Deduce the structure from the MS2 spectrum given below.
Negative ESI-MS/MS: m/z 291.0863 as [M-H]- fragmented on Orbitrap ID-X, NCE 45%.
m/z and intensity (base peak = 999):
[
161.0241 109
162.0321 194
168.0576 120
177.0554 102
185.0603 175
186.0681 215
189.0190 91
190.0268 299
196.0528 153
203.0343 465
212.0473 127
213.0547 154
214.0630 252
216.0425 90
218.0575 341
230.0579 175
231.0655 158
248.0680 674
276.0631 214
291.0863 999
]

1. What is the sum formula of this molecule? C15H16O6
2. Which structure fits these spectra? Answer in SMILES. COc1cc(O)c2c(c1)C1=CC(O)C(O)CC1(C)OC2=O
3. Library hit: Altenuene
4. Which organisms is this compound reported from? Alternaria alternata, Alternaria tenuis, Alternaria mali
